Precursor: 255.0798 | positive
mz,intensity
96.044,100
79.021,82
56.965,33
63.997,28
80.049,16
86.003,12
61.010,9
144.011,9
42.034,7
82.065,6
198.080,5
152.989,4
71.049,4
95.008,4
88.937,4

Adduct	[M+H-H2O]+
Neutral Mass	272.0831
Candidate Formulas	C11H16N2O4S (0.0 ppm), C6H17ClN6O2S (+3.2 ppm), C11H14ClFN4O (-3.4 ppm); 17 CHNOPSFCl formulas within 5 ppm
Formula	C11H16N2O4S
Fragments	144.011 C5H6NO2S+, 96.044 C5H6NO+, 82.065 C5H8N+, 80.049 C5H6N+, 42.034 C2H4N+
Groups	carboxylic acid; sulfonamide; piperidine
Smiles	Cn1ccc(S(=O)(=O)N2CCC(C(=O)O)CC2)c1
Instrument	Orbitrap ID-X
Collision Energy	NCE 60%
